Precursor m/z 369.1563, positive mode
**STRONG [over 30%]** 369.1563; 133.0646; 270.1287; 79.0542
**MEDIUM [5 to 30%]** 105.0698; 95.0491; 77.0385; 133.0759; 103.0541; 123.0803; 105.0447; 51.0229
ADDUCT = [M+Na]+
CANDIDATE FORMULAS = C11H24F2N4O6 (+2.0 ppm), C22H22N2O2 (-3.0 ppm), C16H27ClF4O (-4.6 ppm); 25 CHNOPSFCl formulas within 5 ppm
FORMULA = C22H22N2O2
DIAGNOSTIC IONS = 77.0385 = phenyl
SMILES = CC(C)C(=O)Nc1cccc(NC(=O)Cc2cccc3ccccc23)c1
INSTRUMENT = Orbitrap ID-X, MSn scans merged into one pseudo-MS2
COLLISION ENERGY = stepped or merged NCE 20/40/45/60
